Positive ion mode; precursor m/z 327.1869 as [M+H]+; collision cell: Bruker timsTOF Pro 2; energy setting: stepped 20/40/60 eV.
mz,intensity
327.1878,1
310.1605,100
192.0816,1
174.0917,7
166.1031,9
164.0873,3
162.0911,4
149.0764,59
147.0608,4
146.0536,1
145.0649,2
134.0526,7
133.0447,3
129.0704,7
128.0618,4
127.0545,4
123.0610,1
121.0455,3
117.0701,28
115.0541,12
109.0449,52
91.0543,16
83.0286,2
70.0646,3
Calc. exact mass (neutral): 326.1794. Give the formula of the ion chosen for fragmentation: C20H24FN2O+. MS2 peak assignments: 310.1605 C20H21FNO+, 149.0764 C10H10F+, 109.0449 C7H6F+. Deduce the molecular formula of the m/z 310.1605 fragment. C20H21FNO+. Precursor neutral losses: H3N (ammonia) to 310.1605. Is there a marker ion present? 109.0449 = fluorobenzyl; 91.0543 = benzyl/tropylium. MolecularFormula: C20H23FN2O. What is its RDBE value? 10. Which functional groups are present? amide, primary amine, benzene ring, pyrrolidine, aryl fluoride. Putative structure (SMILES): c1cccc(C(N)CCC(=O)N2CCCC2c2ccc(F)cc2)c1.
